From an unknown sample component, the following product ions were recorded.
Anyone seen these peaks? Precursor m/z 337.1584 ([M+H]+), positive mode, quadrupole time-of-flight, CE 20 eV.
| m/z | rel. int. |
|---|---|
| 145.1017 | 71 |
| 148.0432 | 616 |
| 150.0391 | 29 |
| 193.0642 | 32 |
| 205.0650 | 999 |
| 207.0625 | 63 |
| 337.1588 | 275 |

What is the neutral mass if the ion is [M+H]+? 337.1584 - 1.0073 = 336.1511 Da.
Elemental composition C17H24N2O3S (+1.1 ppm, RDBE 7), picked from 49 formulas within 10 ppm.
Peak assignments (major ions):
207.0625 C10H11N2OS+, loss of C7H14O2
148.0432 C5H10NO2S+, loss of C12H15NO
145.1017 C11H13+, loss of C6H12N2O3S
Which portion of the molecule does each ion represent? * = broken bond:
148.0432 *CN1CCS(=O)(=O)CC1
145.1017 *CC(C)(C)C(*)c1ccccc1
Matched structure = 4-[2-(3,3-dimethyl-2-phenylazetidin-1-yl)-2-oxoethyl]-1lambda6-thiomorpholine-1,1-dione, C17H24N2O3S, CC1(C)CN(C(=O)CN2CCS(=O)(=O)CC2)C1c1ccccc1
